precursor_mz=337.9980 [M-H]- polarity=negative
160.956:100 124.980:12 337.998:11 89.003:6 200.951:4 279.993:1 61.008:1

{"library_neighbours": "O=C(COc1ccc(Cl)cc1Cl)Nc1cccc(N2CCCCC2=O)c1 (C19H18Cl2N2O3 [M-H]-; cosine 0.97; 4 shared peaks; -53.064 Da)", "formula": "C15H11Cl2NO4", "name": "N-(1,3-benzodioxol-5-yl)-2-(2,4-dichlorophenoxy)acetamide", "smiles": "c12cc(NC(=O)COc3ccc(Cl)cc3Cl)ccc1OCO2", "instrument": "Orbitrap ID-X, MSn scans merged into one pseudo-MS2", "collision_energy": "merged NCE 15/20/30/40/60"}
